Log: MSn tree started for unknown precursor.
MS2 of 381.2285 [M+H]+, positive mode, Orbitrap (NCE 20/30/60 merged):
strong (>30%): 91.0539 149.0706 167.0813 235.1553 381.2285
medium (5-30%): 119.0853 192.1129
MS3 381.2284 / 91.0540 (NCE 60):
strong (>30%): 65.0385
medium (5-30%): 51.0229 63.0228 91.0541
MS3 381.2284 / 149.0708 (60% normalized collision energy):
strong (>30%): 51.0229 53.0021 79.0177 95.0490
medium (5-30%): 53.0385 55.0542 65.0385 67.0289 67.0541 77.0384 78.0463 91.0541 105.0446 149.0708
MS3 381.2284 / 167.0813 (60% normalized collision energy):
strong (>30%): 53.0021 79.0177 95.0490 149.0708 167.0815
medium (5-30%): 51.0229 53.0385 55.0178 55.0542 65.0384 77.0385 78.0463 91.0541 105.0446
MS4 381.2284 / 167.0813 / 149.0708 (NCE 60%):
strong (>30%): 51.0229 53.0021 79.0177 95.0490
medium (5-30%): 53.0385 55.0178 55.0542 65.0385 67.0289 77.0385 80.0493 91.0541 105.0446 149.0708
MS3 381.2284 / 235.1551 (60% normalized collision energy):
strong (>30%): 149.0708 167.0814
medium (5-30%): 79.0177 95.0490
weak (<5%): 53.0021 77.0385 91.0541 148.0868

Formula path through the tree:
C22H29N4O2+, minus C15H22N4O2 gives C7H7+
C22H29N4O2+, minus C14H20N2O gives C8H9N2O+
C22H29N4O2+, minus C10H10O gives C12H19N4O+
What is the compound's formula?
C22H28N4O2
Best-matching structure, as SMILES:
c1cccc(C(CC)C(=O)N2CCN(C(=O)c3cc4n(n3)CCCC4)CC2)c1
